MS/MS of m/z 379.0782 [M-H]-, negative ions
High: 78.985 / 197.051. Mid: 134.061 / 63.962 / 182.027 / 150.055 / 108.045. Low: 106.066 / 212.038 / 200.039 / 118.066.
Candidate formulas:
C19H21ClO4S (+1.5 ppm), C18H21O5PS (+2.0 ppm), C17H20N2O4S2 (-2.6 ppm), C15H20ClF2N2O3P (-3.5 ppm), C10H25N2O7PS2 (+3.7 ppm); 86 CHNOPSFCl formulas within 5 ppm
Composition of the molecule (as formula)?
C17H20N2O4S2
Assigned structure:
Cc1ccc(S(=O)(=O)N2CCc3ccccc32)c(C)c1NS(C)(=O)=O
Instrument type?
Orbitrap ID-X
Which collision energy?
60% (normalized)
